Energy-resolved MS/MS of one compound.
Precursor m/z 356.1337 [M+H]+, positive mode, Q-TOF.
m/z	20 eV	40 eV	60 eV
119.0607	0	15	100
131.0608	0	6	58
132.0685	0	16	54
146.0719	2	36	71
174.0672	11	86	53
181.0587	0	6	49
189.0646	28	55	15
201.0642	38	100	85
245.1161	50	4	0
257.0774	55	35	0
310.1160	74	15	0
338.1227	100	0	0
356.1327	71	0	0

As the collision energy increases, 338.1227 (C15H15F3N5O+) gives way to 119.0607 (C7H7N2+) as the dominant ion.
Question: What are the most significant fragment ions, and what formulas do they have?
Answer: 338.1227 C15H15F3N5O+, 201.0642 C9H8F3N2+, 189.0646 C8H8F3N2+, 131.0608 C8H7N2+, 119.0607 C7H7N2+
Question: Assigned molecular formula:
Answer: C15H16F3N5O2
Question: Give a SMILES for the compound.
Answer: O=C(Nc1ccccc1NCC(F)(F)F)c1cn(C2CCOC2)nn1
